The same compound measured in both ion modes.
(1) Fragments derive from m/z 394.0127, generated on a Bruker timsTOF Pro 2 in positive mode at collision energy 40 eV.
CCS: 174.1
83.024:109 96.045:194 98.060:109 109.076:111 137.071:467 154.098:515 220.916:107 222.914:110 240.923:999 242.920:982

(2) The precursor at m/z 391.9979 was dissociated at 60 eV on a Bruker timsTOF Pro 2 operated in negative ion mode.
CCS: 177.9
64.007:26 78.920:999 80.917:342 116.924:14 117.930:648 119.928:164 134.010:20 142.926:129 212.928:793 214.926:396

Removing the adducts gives 393.0054 from 394.0127 as [M+H]+, 393.0052 from 391.9979 as [M-H]-.
Deduce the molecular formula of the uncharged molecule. C12H11BrF3N5O2. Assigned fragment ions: from the [M-H]- precursor, 212.928 C4HBrF3N2-; 78.920 Br-. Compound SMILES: Cc1noc(CC2(NC(=O)c3n[nH]c(C(F)(F)F)c3Br)CC2)n1.
